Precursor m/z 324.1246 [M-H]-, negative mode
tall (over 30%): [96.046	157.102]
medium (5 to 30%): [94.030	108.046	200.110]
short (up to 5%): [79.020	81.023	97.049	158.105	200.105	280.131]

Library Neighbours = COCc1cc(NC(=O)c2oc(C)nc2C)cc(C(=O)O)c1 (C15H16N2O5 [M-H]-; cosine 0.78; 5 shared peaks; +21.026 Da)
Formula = C19H19NO4
Smiles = c1cc(C(=O)O)oc1CNC(=O)C1CC12CCCc1ccccc12
Instrument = Bruker timsTOF Pro 2
Collision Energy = 40 eV
Ccs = 180.8
